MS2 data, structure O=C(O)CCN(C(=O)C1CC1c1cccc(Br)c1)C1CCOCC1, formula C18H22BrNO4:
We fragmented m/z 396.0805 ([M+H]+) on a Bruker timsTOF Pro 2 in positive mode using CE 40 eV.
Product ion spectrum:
102.0554 = 4.3 C4H8NO2+, 114.0921 = 5.8 C6H12NO+, 115.0547 = 4.7 C9H7+, 116.0625 = 10.2 C9H8+, 144.0575 = 100.0 C10H8O+, 174.1131 = 17.4 C8H16NO3+, 222.9760 = 2.6 C10H8BrO+.
